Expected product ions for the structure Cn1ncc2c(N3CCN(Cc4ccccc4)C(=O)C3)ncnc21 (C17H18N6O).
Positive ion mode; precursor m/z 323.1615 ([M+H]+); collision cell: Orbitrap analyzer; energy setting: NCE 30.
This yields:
{"mz_array": [91.054, 105.070, 134.096, 148.039, 156.102, 176.093, 187.098, 190.073, 190.109, 215.087, 295.167, 323.162], "intensity_array": [100, 4, 46, 10, 50, 11, 6, 10, 4, 6, 4, 33], "annotation": ["C7H7+", "C8H9+", "C9H12N+", "", "", "C8H10N5+", "", "C8H8N5O+", "C9H12N5+", "", "C16H19N6+", "C17H19N6O+"]}
